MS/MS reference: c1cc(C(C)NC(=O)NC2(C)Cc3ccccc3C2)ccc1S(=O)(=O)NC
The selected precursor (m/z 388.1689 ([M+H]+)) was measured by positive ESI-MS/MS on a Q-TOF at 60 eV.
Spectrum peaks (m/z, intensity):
77.0397	11	C6H5+
91.0549	60	C7H7+
103.0551	25	C8H7+
107.0735	5
115.0549	8	C9H7+
116.0627	13	C9H8+
118.0658	9	C8H8N+
119.0736	45	C8H9N+
121.0658	7
129.0706	11	C10H9+
131.0863	54	C10H11+
134.0972	100	C9H12N+
